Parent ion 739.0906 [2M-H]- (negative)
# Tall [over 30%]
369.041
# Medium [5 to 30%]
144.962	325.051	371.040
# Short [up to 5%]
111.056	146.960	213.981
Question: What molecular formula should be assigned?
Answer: C16H16Cl2N2O4
Question: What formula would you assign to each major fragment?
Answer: 144.962 C6H3Cl2-; 111.056 C5H7N2O-
Question: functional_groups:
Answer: carboxylic acid; amide; benzene ring; piperazine; aryl chloride
Question: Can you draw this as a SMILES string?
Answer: O=C(c1cccc(Cl)c1Cl)N1CCN(C(=O)C2(C(=O)O)CC2)CC1
Question: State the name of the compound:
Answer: 1-[4-(2,3-dichlorobenzoyl)piperazine-1-carbonyl]cyclopropane-1-carboxylic acid
Question: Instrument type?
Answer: Bruker timsTOF Pro 2
Question: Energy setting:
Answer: 20/40/60 eV combined
Question: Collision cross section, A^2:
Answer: 249.0
